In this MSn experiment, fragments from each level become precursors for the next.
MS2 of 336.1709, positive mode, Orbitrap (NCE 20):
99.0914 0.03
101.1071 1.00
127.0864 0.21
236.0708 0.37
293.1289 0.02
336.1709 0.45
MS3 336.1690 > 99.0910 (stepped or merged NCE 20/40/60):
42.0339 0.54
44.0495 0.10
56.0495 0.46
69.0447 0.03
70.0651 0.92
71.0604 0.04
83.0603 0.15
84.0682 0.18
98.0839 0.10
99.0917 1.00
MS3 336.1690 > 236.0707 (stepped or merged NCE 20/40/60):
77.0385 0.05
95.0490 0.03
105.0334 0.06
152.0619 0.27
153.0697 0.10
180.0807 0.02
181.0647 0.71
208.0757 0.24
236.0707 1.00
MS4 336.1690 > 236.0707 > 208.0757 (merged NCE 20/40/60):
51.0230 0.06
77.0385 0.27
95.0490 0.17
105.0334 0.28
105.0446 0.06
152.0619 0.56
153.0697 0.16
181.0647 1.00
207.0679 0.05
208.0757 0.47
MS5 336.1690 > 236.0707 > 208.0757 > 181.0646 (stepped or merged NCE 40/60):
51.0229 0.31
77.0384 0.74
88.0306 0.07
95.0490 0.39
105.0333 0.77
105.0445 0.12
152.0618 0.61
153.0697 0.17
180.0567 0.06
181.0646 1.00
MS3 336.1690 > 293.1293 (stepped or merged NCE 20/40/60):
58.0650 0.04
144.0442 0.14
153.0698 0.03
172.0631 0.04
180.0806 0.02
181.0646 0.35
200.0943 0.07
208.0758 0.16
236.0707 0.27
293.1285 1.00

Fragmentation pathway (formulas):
C20H22N3O2+ -(C15H11NO2)-> C5H11N2+
C20H22N3O2+ -(C5H12N2)-> C15H10NO2+ -(CO)-> C14H10NO+ -(CHN)-> C13H9O+
C20H22N3O2+ -(C2H5N)-> C18H17N2O2+
Question: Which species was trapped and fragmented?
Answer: [M+H]+
Question: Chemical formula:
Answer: C20H21N3O2
Question: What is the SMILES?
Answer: CN1CCN(C(=O)c2cc3cc(Oc4ccccc4)ccc3[nH]2)CC1
